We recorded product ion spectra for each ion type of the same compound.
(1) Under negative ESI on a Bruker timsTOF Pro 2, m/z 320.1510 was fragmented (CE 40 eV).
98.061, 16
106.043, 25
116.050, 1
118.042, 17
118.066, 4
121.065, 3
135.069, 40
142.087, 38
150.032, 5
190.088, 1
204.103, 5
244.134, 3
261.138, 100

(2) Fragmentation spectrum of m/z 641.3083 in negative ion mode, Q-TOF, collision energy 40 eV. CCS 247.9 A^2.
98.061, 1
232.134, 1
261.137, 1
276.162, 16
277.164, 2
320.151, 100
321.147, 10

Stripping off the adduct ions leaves 321.1583 from 320.1510 as [M-H]-, 321.1578 from 641.3083 as [2M-H]-.
FORMULA: C17H23NO5
FRAGMENTS: from the [M-H]- precursor, 261.138 C15H19NO3-; 142.087 C7H12NO2-; 135.069 C8H9NO-; 118.042 C8H6O-; 106.043 C7H6O-
SMILES: COc1cc(C(=O)O)ccc1CCNC(=O)C1CC(C)OC1C
